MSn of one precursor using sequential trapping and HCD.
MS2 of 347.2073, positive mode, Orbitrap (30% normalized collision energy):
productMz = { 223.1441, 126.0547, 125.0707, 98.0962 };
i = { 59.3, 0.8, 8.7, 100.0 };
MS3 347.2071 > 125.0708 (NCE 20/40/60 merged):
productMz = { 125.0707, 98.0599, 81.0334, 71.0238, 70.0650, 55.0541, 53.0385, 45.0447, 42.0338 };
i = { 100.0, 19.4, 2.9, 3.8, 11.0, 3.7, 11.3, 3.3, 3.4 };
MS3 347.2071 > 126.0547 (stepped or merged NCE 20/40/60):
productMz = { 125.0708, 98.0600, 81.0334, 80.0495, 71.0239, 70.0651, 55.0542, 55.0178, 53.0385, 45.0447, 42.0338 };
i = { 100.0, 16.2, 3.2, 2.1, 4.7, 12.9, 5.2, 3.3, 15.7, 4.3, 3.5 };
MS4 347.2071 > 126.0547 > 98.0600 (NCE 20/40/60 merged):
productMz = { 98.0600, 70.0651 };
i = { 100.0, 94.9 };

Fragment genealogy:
C18H27N4O3+ -(C12H18N2O2)-> C6H9N2O+
C18H27N4O3+ -(C12H19N3O)-> C6H8NO2+ -(CO)-> C5H8NO+
adduct	[M+H]+
formula	C18H26N4O3
smiles	Cc1ncnc(OCC2CCN(C(=O)C3CCC(=O)NC3)CC2)c1C
